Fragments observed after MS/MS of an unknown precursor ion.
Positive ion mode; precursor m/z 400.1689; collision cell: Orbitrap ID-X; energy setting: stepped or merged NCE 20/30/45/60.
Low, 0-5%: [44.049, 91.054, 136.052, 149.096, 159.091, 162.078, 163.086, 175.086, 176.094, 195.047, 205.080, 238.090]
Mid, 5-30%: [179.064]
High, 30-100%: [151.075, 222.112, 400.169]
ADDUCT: [M+H]+
PRECURSOR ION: C21H26N3O3S+
DIAGNOSTIC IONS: 91.054 = benzyl/tropylium
FORMULA: C21H25N3O3S
SMILES: COc1ccc(CC(=O)NCCn2nc(C)c(-c3ccsc3)c2C)cc1OC
